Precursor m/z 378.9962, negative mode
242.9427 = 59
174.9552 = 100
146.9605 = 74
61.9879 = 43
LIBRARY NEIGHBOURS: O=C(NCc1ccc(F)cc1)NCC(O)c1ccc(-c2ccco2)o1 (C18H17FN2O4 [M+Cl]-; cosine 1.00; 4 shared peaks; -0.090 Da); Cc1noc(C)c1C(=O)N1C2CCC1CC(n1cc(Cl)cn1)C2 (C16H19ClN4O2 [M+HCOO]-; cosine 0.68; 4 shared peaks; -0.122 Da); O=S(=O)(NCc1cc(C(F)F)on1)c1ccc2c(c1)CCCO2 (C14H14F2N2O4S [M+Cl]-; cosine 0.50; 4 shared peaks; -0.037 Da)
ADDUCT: [M+Cl]-
NEUTRAL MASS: 344.0265
CANDIDATE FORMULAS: C13H14Cl2N4OS (+0.8 ppm), C19H6ClFN4 (+0.9 ppm), C8H17Cl2F2N2O4P (-0.9 ppm); 68 CHNOPSFCl formulas within 5 ppm
FORMULA: C13H14Cl2N4OS
SMILES: CCn1c(SCC(=O)NC)nnc1-c1ccc(Cl)cc1Cl
INSTRUMENT: Orbitrap ID-X
COLLISION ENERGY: stepped or merged NCE 15/20/60
